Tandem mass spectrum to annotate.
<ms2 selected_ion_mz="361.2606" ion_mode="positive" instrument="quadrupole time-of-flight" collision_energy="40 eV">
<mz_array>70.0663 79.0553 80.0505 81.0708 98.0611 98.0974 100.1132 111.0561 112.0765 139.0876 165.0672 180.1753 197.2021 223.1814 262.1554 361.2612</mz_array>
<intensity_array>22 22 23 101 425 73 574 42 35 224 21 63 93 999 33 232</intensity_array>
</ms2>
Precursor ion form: [M+H]+
Neutral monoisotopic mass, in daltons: 360.2525
Annotated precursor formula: C20H33N4O2+
Identify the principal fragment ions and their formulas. 223.1814 C13H23N2O+; 197.2021 C12H25N2+; 180.1753 C12H22N+; 139.0876 C7H11N2O+; 100.1132 C6H14N+; 98.0974 C6H12N+; 98.0611 C5H8NO+; 81.0708 C6H9+
Assign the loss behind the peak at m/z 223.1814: C7H10N2O
Determine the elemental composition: C20H32N4O2
Total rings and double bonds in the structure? 7
Identify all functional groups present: tertiary amine; urea; piperidine
Name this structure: 3-(5-cyclopropyl-3-methyl-1,2-oxazol-4-yl)-1-[4-(4-methylpiperidin-1-yl)cyclohexyl]urea
In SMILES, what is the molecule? Cc1noc(C2CC2)c1NC(=O)NC1CCC(N2CCC(C)CC2)CC1
